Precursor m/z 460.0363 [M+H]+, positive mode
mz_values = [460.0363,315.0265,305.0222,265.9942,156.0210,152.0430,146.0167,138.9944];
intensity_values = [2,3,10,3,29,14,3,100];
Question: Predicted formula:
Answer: C18H11Cl2F4N5O
Question: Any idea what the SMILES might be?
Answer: O=C(NC(=Nc1cc(C(F)(F)F)[nH]n1)Nc1cc(F)cc(Cl)c1)c1cccc(Cl)c1
Question: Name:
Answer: Parimifasor
Question: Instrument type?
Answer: Orbitrap ID-X
Question: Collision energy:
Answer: NCE 30
